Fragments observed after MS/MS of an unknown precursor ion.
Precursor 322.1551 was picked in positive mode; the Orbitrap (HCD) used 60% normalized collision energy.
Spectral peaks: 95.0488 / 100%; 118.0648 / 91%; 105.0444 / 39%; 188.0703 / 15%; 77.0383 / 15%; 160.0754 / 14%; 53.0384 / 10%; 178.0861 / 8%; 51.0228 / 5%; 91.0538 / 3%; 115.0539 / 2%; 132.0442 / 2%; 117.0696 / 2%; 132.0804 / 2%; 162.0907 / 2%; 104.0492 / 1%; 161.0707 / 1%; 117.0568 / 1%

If [M+H]+ is correct, the neutral compound is 322.1551 - 1.0073 = 321.1478 Da.
Filtering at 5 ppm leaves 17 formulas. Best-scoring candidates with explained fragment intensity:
C10H21FN7O2P 0.0 ppm, 94%
C19H19N3O2 +0.3 ppm, 100%
C9H17F2N9O2 +1.5 ppm, 98%
C16H20FN3O3 -3.3 ppm, 100%
C17H24NO3P -4.8 ppm, 87%
Parsimony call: C19H19N3O2 (+0.3 ppm, RDBE 12) beats C16H20FN3O3, which covers the fragments equally but needs more heteroatom kinds.
Formulas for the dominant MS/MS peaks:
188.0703 C11H10NO2+, loss of C8H10N2
160.0754 C10H10NO+, loss of C9H10N2O
118.0648 C8H8N+, loss of C11H12N2O2
105.0444 C6H5N2+, loss of C13H15NO2
77.0383 C6H5+, loss of C13H15N3O2; phenyl
Structural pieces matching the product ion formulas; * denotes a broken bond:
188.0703 *C(=O)c1cccc(N2CCCC2=O)c1
160.0754 *c1cccc(N2CCCC2=O)c1
118.0648 *N=C(C)c1ccccc1
77.0383 *c1ccccc1
Best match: CC(=NNC(=O)c1cccc(N2CCCC2=O)c1)c1ccccc1 [C19H19N3O2]
